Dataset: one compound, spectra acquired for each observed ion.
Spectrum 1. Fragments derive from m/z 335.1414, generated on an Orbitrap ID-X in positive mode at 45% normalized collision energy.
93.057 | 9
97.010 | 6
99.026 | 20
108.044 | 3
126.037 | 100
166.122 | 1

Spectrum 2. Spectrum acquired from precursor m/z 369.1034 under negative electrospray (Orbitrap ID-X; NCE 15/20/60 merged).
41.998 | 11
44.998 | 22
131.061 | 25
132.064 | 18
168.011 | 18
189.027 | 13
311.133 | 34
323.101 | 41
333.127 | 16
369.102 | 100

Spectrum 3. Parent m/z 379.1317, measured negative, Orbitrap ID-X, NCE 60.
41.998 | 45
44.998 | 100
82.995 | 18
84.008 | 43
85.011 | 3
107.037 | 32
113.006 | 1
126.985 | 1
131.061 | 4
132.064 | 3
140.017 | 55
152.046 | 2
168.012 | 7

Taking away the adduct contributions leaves 334.1341 from 335.1414 as [M+H]+, 334.1340 from 369.1034 as [M+Cl]-, 334.1335 from 379.1317 as [M+HCOO]-.
1. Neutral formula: C17H22N2O3S
2. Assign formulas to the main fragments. from the [M+Cl]- precursor, 333.127 C17H21N2O3S-; 168.011 C7H6NO2S-; 131.061 C8H7N2-; 41.998 CNO-
3. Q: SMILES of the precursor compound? CCCCOc1ccc(NC(=O)NCC(O)c2cccs2)cc1
